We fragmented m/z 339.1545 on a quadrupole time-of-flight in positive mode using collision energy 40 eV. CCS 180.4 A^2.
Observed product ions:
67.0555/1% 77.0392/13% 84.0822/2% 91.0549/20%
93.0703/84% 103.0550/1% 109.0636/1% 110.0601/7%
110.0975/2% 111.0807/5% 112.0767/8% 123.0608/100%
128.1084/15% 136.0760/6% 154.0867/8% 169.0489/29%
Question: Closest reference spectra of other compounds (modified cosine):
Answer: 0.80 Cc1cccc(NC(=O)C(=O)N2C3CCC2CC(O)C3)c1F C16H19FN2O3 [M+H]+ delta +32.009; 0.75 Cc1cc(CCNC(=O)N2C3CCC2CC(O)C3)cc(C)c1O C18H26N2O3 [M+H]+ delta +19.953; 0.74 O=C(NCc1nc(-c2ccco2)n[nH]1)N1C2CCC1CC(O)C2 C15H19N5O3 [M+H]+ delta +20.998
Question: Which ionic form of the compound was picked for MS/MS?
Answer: [M+H]+
Question: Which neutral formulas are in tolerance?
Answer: C17H23FN2O2S (+2.4 ppm), C16H28ClFO2S (-3.1 ppm), C16H25ClF2O3 (+3.5 ppm); 53 CHNOPSFCl formulas within 10 ppm
Question: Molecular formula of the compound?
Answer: C17H23FN2O2S
Question: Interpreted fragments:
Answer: 169.0489 C9H10FS+; 154.0867 C8H12NO2+; 136.0760 C8H10NO+; 128.1084 C7H14NO+; 123.0608 C8H8F+; 112.0767 C6H10NO+; 110.0601 C6H8NO+; 93.0703 C7H9+
Question: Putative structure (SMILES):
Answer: CSCc1cc(F)ccc1CNC(=O)N1C2CCC1CC(O)C2
